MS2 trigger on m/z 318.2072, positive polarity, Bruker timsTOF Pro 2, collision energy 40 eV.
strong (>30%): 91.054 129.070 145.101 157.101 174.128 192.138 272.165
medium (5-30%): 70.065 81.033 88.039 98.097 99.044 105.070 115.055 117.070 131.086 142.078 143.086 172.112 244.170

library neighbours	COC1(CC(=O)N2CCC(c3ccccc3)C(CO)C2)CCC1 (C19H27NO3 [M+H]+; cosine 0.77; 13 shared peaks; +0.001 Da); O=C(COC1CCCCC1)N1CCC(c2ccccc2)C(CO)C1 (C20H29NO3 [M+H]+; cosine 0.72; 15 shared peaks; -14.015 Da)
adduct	[M+H]+
formula	C19H27NO3
smiles	CCOC1CC(C(=O)N2CCC(c3ccccc3)C(CO)C2)C1
name	[(3R,4R)-1-(3-ethoxycyclobutanecarbonyl)-4-phenylpiperidin-3-yl]methanol
